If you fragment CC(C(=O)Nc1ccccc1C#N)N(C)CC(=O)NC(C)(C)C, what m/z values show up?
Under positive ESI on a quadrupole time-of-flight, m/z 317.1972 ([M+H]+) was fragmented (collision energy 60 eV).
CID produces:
70.065/621 [C4H8N+]
77.039/117 [C6H5+]
90.035/21 [C6H4N+]
102.034/35 [C7H4N+]
104.050/234 [C7H6N+]
115.087/147 [C5H11N2O+]
117.045/100 [C7H5N2+]
118.064/31 [C8H8N+]
119.059/29 [C7H7N2+]
128.049/63 [C9H6N+]
131.061/999 [C8H7N2+]
145.039/109 [C8H5N2O+]
145.077/250 [C9H9N2+]
155.061/21 [C10H7N2+]
